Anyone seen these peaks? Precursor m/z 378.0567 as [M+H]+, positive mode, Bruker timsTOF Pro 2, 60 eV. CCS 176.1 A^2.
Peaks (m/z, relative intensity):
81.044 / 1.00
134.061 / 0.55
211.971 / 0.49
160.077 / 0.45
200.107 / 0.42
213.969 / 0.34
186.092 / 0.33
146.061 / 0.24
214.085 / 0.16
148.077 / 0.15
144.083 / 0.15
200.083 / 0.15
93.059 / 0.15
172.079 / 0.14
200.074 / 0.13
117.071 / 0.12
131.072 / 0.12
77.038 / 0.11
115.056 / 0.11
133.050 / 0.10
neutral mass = 377.0487
precursor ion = C15H17BrN5O2+
fragments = 211.971 C8H7BrNO+, 200.107 C13H14NO+, 160.077 C10H10NO+, 144.083 C10H10N+, 131.072 C9H9N+, 117.071 C9H9+, 93.059 C6H7N+, 77.038 C6H5+
diagnostic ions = 77.038 = phenyl
formula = C15H16BrN5O2
rdbe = 10
groups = amide, benzene ring, aryl bromide
smiles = Cc1cc2c(cc1Br)N(C(=O)C1(n3cnnn3)CC1)CC(C)O2
